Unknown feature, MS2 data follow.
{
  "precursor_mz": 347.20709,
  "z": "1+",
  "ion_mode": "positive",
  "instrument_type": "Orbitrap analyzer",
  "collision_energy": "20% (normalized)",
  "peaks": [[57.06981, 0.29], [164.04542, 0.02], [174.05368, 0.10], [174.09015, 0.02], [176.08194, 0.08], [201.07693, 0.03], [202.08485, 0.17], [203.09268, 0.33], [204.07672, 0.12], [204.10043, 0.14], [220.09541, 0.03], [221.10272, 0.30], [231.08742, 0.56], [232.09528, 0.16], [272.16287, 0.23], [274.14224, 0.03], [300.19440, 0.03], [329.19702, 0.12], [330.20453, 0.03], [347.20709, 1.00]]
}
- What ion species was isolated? [M+H]+
- Which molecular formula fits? C18H26N4O3
- Please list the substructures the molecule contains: amide, aniline nitrogen, benzene ring, morpholine
- Structure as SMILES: CCCCC(CC)C(=O)Nc1ccc(N2CCOCC2)c2nonc12
